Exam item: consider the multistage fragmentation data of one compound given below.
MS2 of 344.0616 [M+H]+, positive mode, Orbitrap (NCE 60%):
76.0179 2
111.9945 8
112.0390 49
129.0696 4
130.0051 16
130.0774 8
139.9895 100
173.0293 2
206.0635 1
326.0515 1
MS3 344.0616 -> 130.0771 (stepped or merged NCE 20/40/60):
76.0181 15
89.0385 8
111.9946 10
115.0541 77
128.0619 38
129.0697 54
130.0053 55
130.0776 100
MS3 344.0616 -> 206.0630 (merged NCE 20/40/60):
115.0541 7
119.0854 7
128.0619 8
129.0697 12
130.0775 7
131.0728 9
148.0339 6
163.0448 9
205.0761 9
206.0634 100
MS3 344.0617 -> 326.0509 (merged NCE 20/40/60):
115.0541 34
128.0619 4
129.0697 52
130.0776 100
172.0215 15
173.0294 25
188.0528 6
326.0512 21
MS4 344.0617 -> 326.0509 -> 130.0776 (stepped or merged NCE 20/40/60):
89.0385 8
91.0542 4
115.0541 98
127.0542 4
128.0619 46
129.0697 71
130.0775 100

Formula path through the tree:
C17H15ClN3OS+ -(H2O)-> C17H13ClN3S+
Q: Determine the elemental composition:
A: C17H14ClN3OS
Q: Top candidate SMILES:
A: Cc1ccc(-c2csc(NC(=O)c3cccnc3Cl)n2)c(C)c1
